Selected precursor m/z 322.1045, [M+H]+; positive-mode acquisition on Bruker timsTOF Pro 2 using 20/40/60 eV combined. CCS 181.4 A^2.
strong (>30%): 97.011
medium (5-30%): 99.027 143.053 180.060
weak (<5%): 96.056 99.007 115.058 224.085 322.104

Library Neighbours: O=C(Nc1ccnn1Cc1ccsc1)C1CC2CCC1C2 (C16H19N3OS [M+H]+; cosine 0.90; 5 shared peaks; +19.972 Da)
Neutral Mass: 321.0970
Formula: C15H19N3OS2
Precursor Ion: C15H20N3OS2+
Smiles: O=C(CC1CCSCC1)Nc1ccnn1Cc1ccsc1
